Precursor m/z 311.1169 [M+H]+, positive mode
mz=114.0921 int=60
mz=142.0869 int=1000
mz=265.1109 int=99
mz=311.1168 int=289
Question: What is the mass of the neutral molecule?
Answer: 310.1084
Question: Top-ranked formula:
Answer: C15H19ClN2O3
Question: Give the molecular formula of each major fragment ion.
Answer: 265.1109 C14H18ClN2O+; 142.0869 C7H12NO2+; 114.0921 C6H12NO+
Question: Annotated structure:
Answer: CC1(C(=O)O)CCCN1CCC(=O)Nc1ccc(Cl)cc1
Question: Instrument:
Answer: Bruker timsTOF Pro 2
Question: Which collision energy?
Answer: 20 eV
Question: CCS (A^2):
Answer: 175.9
